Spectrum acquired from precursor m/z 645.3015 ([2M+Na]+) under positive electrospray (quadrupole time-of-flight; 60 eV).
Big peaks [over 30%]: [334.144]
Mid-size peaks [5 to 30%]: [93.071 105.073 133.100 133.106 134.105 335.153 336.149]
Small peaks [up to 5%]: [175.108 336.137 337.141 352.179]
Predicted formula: C16H25NO3S. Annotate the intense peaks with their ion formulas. 133.100 C10H13+. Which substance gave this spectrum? 2,6-dimethyl-4-(2,3,5,6-tetramethylbenzenesulfonyl)morpholine. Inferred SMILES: Cc1cc(C)c(C)c(S(=O)(=O)N2CC(C)OC(C)C2)c1C.
